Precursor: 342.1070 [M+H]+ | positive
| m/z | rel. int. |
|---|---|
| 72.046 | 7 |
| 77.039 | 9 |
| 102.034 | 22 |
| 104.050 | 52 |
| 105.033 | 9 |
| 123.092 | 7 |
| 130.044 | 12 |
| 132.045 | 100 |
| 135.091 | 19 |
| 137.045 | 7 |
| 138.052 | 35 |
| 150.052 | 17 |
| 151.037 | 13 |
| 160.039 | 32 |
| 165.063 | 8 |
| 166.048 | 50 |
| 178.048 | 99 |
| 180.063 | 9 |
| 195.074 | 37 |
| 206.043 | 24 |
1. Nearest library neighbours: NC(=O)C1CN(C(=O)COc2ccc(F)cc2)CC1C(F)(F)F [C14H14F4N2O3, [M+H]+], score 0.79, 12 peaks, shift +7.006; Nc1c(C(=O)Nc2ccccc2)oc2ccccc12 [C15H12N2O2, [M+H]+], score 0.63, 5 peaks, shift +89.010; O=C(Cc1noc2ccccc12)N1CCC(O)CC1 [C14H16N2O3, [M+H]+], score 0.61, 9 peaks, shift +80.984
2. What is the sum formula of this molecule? C15H14F3N3O3
3. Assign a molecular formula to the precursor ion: C15H15F3N3O3+
4. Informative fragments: 77.039 = phenyl
5. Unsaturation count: 9
6. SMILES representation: N#Cc1ccccc1OCC(=O)N1CC(C(N)=O)C(C(F)(F)F)C1
7. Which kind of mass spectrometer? Bruker timsTOF Pro 2
8. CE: 40 eV
9. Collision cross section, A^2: 171.4
